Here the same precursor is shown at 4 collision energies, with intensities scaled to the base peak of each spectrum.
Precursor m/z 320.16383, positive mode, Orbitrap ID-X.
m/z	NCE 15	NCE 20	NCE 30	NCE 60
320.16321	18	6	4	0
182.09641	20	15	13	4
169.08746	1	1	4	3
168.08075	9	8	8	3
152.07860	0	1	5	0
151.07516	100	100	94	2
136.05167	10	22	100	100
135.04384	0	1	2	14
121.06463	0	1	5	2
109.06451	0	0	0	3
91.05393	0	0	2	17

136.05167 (C8H8O2+) becomes the base peak at high energy, while 151.07516 (C9H11O2+) holds that role at low energy.
Adduct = [M+H]+
Formula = C21H21NO2
Smiles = COc1cccc(CNc2ccc3c4c(cccc24)CC3)c1OC
Name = N-(2,3-dimethoxybenzyl)-1,2-dihydroacenaphthylen-5-amine
